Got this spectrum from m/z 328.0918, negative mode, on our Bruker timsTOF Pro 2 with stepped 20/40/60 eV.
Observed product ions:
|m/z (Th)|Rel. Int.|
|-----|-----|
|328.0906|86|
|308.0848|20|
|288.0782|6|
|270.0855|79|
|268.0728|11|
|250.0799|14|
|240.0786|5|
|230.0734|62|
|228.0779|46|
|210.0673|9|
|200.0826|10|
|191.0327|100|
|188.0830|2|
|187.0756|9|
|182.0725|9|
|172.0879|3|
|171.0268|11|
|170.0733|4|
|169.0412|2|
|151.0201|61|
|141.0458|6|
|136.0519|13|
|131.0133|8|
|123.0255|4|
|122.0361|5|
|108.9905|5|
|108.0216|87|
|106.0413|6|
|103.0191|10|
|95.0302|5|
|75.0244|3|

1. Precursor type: [M-H]-
2. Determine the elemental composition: C14H14F3N3O3
3. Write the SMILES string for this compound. Cc1cc(NC(=O)COc2ccccc2OCC(F)(F)F)[nH]n1
4. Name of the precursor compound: N-(3-methyl-1H-pyrazol-5-yl)-2-[2-(2,2,2-trifluoroethoxy)phenoxy]acetamide
